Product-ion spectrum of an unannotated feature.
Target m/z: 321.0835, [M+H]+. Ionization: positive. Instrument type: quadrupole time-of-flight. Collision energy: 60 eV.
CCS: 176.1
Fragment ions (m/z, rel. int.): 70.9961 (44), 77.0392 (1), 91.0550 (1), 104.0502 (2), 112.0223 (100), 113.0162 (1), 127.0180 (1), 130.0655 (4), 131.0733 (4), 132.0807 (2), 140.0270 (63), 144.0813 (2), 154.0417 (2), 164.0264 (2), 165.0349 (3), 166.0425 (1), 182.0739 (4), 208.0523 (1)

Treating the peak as [M+H]+ leaves a neutral of 321.0835 - 1.0073 = 320.0762 Da.
Accurate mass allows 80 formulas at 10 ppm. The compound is C16H17ClN2OS (+3.8 ppm, 9 rings plus double bonds).
Which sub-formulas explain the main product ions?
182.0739 C10H13ClN+, loss of C6H5NOS
140.0270 C7H7ClN+, loss of C9H11NOS
131.0733 C9H9N+, loss of C7H9ClNOS
130.0655 C9H8N+, loss of C7H10ClNOS
112.0223 C5H6NS+, loss of C11H12ClNO
Note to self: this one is c1(CC(=O)N2CC(C)(C)c3c(Cl)cccc32)csc(C)n1, C16H17ClN2OS.
